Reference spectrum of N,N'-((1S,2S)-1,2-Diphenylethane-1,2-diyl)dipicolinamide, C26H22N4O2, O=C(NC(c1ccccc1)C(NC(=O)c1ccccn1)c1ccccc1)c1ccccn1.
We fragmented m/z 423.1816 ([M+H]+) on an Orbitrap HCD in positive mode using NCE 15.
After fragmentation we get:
167.0852 11
283.1232 3
301.1336 100
405.1722 6
423.1815 14
